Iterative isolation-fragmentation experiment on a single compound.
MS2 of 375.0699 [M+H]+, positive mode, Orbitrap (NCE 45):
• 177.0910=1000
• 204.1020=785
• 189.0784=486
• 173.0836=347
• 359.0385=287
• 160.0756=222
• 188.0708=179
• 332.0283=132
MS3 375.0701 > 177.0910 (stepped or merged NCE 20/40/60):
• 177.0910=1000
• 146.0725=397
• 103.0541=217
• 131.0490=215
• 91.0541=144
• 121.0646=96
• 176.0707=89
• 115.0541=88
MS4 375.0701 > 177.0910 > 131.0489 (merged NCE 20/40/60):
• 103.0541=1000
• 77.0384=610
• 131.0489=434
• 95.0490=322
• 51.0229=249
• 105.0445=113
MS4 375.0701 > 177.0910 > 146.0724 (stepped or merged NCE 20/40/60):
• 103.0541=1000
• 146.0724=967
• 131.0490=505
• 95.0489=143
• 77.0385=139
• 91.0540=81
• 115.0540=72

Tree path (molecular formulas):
C18H20BrN2O2+ -(C7H7BrN2)-> C11H13O2+ -(C2H6O)-> C9H7O+
C18H20BrN2O2+ -(C7H7BrN2)-> C11H13O2+ -(CH3O)-> C10H10O+
Question: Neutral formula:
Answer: C18H19BrN2O2
Question: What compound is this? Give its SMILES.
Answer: c1c(OC)c(OC)cc2c1C(c1ccc(Br)cc1)=NNC(C)C2
